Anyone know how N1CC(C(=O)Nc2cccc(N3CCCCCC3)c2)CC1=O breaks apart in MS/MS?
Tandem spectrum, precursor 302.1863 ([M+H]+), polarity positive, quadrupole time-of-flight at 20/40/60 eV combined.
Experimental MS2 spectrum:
- short, <5%: 174.1282 [C12H16N+],190.1474 [C12H18N2+]
- medium, 5-30%: 121.0768 [C7H9N2+],175.0875 [C10H11N2O+],191.1550 [C12H19N2+],203.0823 [C11H11N2O2+],245.1656 [C15H21N2O+],273.1607 [C16H21N2O2+]
- tall, >30%: 302.1880 [C17H24N3O2+]
